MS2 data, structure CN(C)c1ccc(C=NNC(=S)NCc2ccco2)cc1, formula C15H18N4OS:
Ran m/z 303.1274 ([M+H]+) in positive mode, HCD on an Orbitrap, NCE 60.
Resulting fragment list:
53.0387   186 = C4H5+
81.0337   1000 = C5H5O+
120.0813   52 = C8H10N+
121.0892   250 = C8H11N+
132.0688   52 = C8H8N2+
145.0768   27 = C9H9N2+
147.0924   335 = C9H11N2+
148.1002   216 = C9H12N2+
